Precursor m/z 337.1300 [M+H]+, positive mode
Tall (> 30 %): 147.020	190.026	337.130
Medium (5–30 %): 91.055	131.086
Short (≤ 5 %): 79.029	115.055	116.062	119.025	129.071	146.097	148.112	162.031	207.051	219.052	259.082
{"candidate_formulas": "C9H18FN8O3P (+1.1 ppm), C18H16N4O3 (+1.4 ppm), C16H21N2O4P (-3.5 ppm), C14H24O7S (-4.6 ppm), C12H20F4O6 (+9.3 ppm); 67 CHNOPSFCl formulas within 10 ppm", "formula": "C18H16N4O3", "precursor_ion": "C18H17N4O3+", "fragments": "190.026 C8H4N3O3+; 147.020 C7H3N2O2+; 131.086 C10H11+; 116.062 C9H8+; 91.055 C7H7+", "diagnostic_ions": "91.055 = benzyl/tropylium", "smiles": "O=C(c1cnc2[nH]c(=O)[nH]c(=O)c2c1)N1CCCC1c1ccccc1", "instrument": "Bruker timsTOF Pro 2", "collision_energy": "20/40/60 eV combined", "ccs": "175.8"}
